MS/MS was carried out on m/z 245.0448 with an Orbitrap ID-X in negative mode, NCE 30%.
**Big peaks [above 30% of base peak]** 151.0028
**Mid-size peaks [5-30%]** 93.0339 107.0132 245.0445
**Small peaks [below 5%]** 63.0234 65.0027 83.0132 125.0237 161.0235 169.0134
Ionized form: [M-H]-. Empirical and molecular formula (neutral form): C13H10O5. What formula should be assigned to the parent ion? C13H9O5-. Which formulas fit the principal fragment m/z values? 151.0028 C7H3O4-; 107.0132 C6H3O2-; 93.0339 C6H5O-. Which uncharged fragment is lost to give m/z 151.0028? C6H6O. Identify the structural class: Benzenoids / Benzene and substituted derivatives. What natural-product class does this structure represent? Polyketides; Phloroglucinols; Acyl phloroglucinols. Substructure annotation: ketone; phenol; benzene ring. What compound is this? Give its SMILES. O=C(c1ccc(O)cc1)c1c(O)cc(O)cc1O. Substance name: iriflophenone. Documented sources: Iris potaninii, Iris domestica.
